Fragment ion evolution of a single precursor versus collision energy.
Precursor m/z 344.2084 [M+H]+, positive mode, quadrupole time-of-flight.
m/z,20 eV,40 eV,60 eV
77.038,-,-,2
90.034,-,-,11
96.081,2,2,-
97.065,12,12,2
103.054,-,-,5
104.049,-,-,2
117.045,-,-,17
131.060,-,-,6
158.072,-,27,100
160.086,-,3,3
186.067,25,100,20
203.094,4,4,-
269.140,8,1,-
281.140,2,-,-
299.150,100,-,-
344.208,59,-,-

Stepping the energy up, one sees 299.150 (C16H19N4O2+) lose its lead to 158.072 (C9H8N3+).
1. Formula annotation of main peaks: 299.150 C16H19N4O2+, 186.067 C10H8N3O+, 158.072 C9H8N3+, 97.065 C6H9O+, 90.034 C6H4N+
2. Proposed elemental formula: C18H25N5O2
3. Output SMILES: Cc1nc(-c2cccc(C(=O)NCC3(N(C)C)CCOCC3)c2)n[nH]1
